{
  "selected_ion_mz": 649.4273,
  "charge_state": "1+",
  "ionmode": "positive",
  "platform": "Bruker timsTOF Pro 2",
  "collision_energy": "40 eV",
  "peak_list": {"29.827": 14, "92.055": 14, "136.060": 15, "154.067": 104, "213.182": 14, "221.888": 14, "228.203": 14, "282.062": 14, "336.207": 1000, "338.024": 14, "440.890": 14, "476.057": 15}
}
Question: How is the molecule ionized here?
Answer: [2M+Na]+
Question: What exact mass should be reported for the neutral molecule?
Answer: 313.2188
Question: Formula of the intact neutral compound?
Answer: C16H31N3OS
Question: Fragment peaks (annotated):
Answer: 154.067 C6H13NNaS+
Question: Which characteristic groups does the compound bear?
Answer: tertiary amine; urea; thioether; piperidine
Question: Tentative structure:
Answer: CCC1CN(C(=O)NC2CCN(CC(C)C)CC2)CCS1
Question: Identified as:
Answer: 2-ethyl-N-[1-(2-methylpropyl)piperidin-4-yl]thiomorpholine-4-carboxamide
